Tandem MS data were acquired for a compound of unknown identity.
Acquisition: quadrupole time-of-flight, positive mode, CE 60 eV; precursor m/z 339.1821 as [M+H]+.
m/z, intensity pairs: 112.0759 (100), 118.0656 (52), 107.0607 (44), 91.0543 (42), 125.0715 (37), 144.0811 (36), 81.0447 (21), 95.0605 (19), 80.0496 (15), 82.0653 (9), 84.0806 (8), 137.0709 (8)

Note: [M+H]+ assumed; M = 339.1821 - 1.0073 = 338.1748 Da.
Note: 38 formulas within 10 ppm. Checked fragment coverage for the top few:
C19H22N4O2 +1.6 ppm, 100%
C16H23FN4O3 -1.8 ppm, 100%
C17H27N2O3P -3.3 ppm, 100%
C18H27ClN2O2 -3.8 ppm, 100%
Parsimony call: C19H22N4O2 (+1.6 ppm, RDBE 11) beats C16H23FN4O3, which covers the fragments equally but needs more heteroatom kinds.
Observed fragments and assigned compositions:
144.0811 C10H10N+, loss of C9H13N3O2
125.0715 C6H9N2O+, loss of C13H14N2O
118.0656 C8H8N+, loss of C11H15N3O2
112.0759 C6H10NO+, loss of C13H13N3O
107.0607 C6H7N2+, loss of C13H16N2O2
95.0605 C5H7N2+, loss of C14H16N2O2
91.0543 C7H7+, loss of C12H16N4O2
81.0447 C4H5N2+, loss of C15H18N2O2
80.0496 C5H6N+, loss of C14H17N3O2
Observed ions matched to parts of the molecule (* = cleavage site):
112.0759 *CC1CN(C*)CCO1
107.0607 *CC(*)Cn1cccn1
95.0605 *C(*)Cn1cccn1
91.0543 *c1ccc(C)cc1
The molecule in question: 4-{[3-(4-methylphenyl)-1,2-oxazol-5-yl]methyl}-2-[(1H-pyrazol-1-yl)methyl]morpholine (C19H22N4O2), SMILES Cc1ccc(-c2cc(CN3CCOC(Cn4cccn4)C3)on2)cc1.
